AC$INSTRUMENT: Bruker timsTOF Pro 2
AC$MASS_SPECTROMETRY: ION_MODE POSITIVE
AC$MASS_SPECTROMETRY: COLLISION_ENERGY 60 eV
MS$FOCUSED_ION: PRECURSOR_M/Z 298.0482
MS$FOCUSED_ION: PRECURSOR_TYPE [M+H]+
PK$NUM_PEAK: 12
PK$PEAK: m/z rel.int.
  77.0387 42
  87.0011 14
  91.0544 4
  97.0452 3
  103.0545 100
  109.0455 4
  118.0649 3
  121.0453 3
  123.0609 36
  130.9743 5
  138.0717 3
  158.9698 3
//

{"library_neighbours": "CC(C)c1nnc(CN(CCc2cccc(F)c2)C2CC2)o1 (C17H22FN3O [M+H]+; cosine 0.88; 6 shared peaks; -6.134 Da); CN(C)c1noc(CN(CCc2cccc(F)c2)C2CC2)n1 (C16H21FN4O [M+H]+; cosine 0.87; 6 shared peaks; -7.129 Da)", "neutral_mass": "297.0406", "candidate_formulas": "C6H11F4N3O4S (+1.0 ppm), C12H12FN3OS2 (+1.1 ppm), C12H7N7OS (-7.9 ppm); 58 CHNOPSFCl formulas within 10 ppm", "formula": "C12H12FN3OS2", "precursor_ion": "C12H13FN3OS2+", "smiles": "O=C(CSc1nncs1)NCCc1ccccc1F", "name": "N-[2-(2-fluorophenyl)ethyl]-2-(1,3,4-thiadiazol-2-ylsulfanyl)acetamide"}
